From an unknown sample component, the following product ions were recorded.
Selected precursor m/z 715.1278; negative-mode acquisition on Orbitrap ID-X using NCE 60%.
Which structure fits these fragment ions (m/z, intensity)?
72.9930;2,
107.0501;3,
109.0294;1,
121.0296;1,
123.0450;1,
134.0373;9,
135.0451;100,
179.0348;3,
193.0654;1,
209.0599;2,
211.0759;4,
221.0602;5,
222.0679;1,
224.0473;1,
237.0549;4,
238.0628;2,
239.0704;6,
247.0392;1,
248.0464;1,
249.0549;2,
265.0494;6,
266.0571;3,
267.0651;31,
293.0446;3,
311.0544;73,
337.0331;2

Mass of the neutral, [M-H]- basis: 715.1278 + 1.0073 = 716.1351 Da
Formula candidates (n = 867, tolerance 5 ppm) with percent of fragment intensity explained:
C32H29F5O11S 0.0 ppm, 100%
C28H20F4N10O9 0.0 ppm, 100%
C32H24N6O14 0.0 ppm, 100%
C40H28O11S -0.2 ppm, 100%
C36H28O16 -3.7 ppm, 100%
Fragment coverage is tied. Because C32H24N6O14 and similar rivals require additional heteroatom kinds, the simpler C36H28O16 is chosen (-3.7 ppm; RDBE 23).
Assign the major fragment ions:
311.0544 C17H11O6-, loss of C19H16O10
267.0651 C16H11O4-, loss of C20H16O12
265.0494 C16H9O4-, loss of C20H18O12
239.0704 C15H11O3-, loss of C21H16O13
221.0602 C15H9O2-, loss of C21H18O14
135.0451 C8H7O2-, loss of C28H20O14
134.0373 C8H6O2-, loss of C28H21O14
Explained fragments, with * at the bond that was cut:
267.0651 *C=Cc1cc(O)c2oc(-c3ccc(O)c(O)c3)c(*)c2c1
265.0494 *C=Cc1cc(O)c2oc(-c3ccc(O)c(O)c3)c(*)c2c1
NP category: Shikimates and Phenylpropanoids > Lignans
In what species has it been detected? Lycopus lucidus, Lycopus asper
Identification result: Schizotenuin A (C36H28O16) with SMILES c1c(CC(OC(=O)c2c(-c3ccc(O)c(O)c3)oc3c(O)cc(C=CC(=O)OC(Cc4ccc(O)c(O)c4)C(=O)O)cc23)C(=O)O)ccc(O)c1O.
